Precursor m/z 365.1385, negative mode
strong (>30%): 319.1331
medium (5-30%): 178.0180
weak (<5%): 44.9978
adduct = [M+HCOO]-
neutral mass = 320.1404
candidate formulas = C16H21ClN4O (-0.3 ppm), C13H21F5O3 (-2.5 ppm), C10H22F2N2O7 (+2.5 ppm); 21 CHNOPSFCl formulas within 5 ppm
formula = C16H21ClN4O
precursor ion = C17H22ClN4O3-
smiles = Clc1ccc2c(NCCCCN3CCOCC3)ncnc2c1
instrument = Orbitrap ID-X
collision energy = stepped or merged NCE 15/20/60
